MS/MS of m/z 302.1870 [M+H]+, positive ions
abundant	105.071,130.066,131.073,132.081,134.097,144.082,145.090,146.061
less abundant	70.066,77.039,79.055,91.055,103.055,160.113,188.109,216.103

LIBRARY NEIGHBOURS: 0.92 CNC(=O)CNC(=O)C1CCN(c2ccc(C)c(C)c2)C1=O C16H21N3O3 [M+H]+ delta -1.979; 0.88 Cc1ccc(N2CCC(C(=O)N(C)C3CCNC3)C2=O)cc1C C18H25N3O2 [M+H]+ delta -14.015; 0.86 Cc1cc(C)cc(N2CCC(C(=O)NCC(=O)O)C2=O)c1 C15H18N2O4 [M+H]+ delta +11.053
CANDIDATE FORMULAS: C10H23N9S (0.0 ppm), C17H23N3O2 (+2.3 ppm), C15H28NO3P (-3.2 ppm), C14H27ClF3N (+4.4 ppm), C11H25F2N3O4 (-5.3 ppm); 15 CHNOPSFCl formulas within 10 ppm
FORMULA: C17H23N3O2
PRECURSOR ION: C17H24N3O2+
FRAGMENTS: 145.090 C10H11N+, 144.082 C10H10N+, 105.071 C8H9+
SMILES: Cc1ccc(N2CCC(C(=O)N3CCC(N)C3)C2=O)cc1C
NAME: 3-(3-aminopyrrolidine-1-carbonyl)-1-(3,4-dimethylphenyl)pyrrolidin-2-one
INSTRUMENT: Bruker timsTOF Pro 2
COLLISION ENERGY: 60 eV
